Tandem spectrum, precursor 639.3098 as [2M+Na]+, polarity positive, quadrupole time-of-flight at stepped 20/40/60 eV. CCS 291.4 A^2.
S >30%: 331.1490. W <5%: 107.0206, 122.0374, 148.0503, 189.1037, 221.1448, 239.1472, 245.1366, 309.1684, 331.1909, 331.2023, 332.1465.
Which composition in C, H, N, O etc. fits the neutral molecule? C13H20N6O3. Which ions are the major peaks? 331.1490 C13H20N6NaO3+. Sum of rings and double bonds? 7. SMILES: Cc1nc(Cn2cc(C(=O)NC(CO)C(C)(C)C)nn2)no1. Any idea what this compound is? N-(1-hydroxy-3,3-dimethylbutan-2-yl)-1-[(5-methyl-1,2,4-oxadiazol-3-yl)methyl]-1H-1,2,3-triazole-4-carboxamide.
